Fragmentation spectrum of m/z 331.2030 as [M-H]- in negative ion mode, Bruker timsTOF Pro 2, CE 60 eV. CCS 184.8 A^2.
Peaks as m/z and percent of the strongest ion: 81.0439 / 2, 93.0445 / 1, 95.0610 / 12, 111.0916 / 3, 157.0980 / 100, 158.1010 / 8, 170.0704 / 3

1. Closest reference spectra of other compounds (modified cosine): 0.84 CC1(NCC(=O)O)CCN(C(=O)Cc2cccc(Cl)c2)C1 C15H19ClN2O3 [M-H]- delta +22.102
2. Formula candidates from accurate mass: C19H28N2O3 (+0.9 ppm), C9H26F2N8O3 (+2.1 ppm), C17H27F3N2O (+8.2 ppm); 17 CHNOPSFCl formulas within 10 ppm
3. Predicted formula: C19H28N2O3
4. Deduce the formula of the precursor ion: C19H27N2O3-
5. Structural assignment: CCCCc1ccc(CC(=O)N2CCC(C)(NCC(=O)O)C2)cc1
